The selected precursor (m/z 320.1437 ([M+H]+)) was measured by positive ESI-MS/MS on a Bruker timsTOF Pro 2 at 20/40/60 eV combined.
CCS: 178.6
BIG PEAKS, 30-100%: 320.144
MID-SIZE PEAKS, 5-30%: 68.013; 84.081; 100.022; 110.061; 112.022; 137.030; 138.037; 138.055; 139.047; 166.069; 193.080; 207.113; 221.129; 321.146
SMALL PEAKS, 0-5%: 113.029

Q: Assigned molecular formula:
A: C16H21N3O2S
Q: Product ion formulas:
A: 207.113 C11H15N2O2+, 166.069 C9H12NS+, 138.055 C7H8NO2+, 138.037 C7H8NS+, 112.022 C5H6NS+, 110.061 C6H8NO+, 100.022 C4H6NS+, 68.013 C3H2NO+
Q: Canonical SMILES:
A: Cc1csc(C2CCCCN2C(=O)c2cc(C(C)C)no2)n1
